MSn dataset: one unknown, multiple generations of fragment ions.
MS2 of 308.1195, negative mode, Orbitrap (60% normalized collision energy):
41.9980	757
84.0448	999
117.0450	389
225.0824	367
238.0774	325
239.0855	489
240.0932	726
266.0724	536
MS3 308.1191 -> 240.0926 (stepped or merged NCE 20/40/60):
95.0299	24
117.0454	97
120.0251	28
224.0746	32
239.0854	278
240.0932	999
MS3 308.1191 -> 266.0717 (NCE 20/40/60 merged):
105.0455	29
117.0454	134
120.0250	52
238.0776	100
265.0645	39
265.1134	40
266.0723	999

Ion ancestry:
C18H15FN3O- -(C4H4O)-> C14H11FN3-
Q: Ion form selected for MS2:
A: [M-H]-
Q: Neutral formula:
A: C18H16FN3O
Q: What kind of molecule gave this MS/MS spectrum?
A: Imidazoles
Q: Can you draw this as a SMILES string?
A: Cc1ccn2c(NC(=O)C3CC3)c(-c3ccc(F)cc3)nc2c1
